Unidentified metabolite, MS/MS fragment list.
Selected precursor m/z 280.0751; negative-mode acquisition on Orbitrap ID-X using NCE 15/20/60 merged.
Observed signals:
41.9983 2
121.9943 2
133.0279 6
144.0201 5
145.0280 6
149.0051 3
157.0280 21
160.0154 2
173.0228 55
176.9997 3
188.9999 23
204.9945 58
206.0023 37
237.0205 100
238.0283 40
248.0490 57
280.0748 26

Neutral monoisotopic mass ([M-H]-): 280.0751 + 1.0073 = 281.0824 Da
With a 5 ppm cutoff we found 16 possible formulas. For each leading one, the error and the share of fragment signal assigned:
C7H16ClN7OS -0.6 ppm, 97%
C11H17ClFNO4 -2.3 ppm, 76%
C12H15N3O3S -3.7 ppm, 99%
C6H14F3N3O6 -3.9 ppm, 75%
Tied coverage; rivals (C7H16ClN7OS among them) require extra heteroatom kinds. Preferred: C12H15N3O3S, -3.7 ppm, RDBE 7.
Working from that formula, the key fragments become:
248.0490 C11H10N3O2S-, loss of methanol (CH4O)
238.0283 C9H8N3O3S-, loss of propene (C3H6)
237.0205 C9H7N3O3S-, loss of C3H7
204.9945 C8H3N3O2S-, loss of C4H11O
173.0228 C8H3N3O2-, loss of C4H11OS
Fragment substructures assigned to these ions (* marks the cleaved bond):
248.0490 *C(=O)Nc1nc2ccc([S+]([O-])CCC)cc2[nH]1
238.0283 *[S+]([O-])c1ccc2nc(NC(=O)OC)[nH]c2c1
237.0205 *[S+]([O-])c1ccc2nc(NC(=O)OC)[nH]c2c1
204.9945 *C(=O)Nc1nc2ccc([S+](*)[O-])cc2[nH]1
On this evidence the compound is Ricobendazole (C12H15N3O3S), SMILES CCC[S+]([O-])c1ccc2nc(NC(=O)OC)[nH]c2c1.
Q: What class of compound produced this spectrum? Benzimidazoles
